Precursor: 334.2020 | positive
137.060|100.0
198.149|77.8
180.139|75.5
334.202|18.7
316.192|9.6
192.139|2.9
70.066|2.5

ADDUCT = [M+H]+
FORMULA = C19H27NO4
FRAGMENTS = 198.149 C11H20NO2+, 180.139 C11H18NO+, 137.060 C8H9O2+
SMILES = COc1cc(CN(C(=O)CC2CCCCC2O)C2CC2)ccc1O
NAME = N-cyclopropyl-N-[(4-hydroxy-3-methoxyphenyl)methyl]-2-[(1S,2R)-2-hydroxycyclohexyl]acetamide
INSTRUMENT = Bruker timsTOF Pro 2
COLLISION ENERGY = 20 eV
CCS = 184.1
